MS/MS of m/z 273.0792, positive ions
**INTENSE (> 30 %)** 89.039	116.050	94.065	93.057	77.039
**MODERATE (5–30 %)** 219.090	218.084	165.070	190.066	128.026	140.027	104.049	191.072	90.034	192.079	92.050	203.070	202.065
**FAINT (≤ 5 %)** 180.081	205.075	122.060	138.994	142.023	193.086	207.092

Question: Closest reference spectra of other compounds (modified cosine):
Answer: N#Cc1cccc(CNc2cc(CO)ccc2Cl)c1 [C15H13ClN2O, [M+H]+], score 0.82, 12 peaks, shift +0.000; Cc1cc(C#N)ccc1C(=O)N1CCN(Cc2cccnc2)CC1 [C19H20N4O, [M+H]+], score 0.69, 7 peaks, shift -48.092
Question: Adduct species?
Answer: [M+H]+
Question: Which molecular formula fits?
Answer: C15H13ClN2O
Question: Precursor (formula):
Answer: C15H14ClN2O+
Question: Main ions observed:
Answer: 116.050 C8H6N+, 94.065 C6H8N+, 93.057 C6H7N+, 89.039 C7H5+, 77.039 C6H5+
Question: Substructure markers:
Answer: 77.039 = phenyl
Question: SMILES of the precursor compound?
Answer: N#Cc1ccccc1CNc1cc(CO)ccc1Cl
Question: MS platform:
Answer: Bruker timsTOF Pro 2
Question: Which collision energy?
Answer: 60 eV
Question: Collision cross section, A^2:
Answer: 159.8
